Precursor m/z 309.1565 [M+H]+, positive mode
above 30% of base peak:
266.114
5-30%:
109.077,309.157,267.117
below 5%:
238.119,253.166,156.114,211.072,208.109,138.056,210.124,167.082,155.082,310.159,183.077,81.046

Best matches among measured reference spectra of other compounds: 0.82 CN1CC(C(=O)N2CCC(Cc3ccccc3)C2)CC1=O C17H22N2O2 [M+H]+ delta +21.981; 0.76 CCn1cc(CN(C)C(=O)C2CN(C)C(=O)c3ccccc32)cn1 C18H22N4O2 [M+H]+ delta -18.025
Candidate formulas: C11H21FN4O5 (-1.2 ppm), C14H20N4O4 (+2.5 ppm), C9H20F4N4O3 (+6.7 ppm), C14H23ClF2N2O (+8.2 ppm); 24 CHNOPSFCl formulas within 10 ppm
Which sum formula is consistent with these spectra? C14H20N4O4
Note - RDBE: 7
Structure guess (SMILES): CN1CC(C(=O)N2CC(OCc3nc(CC)no3)C2)CC1=O
Which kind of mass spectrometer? Bruker timsTOF Pro 2
CE: 20 eV
CCS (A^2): 164.3
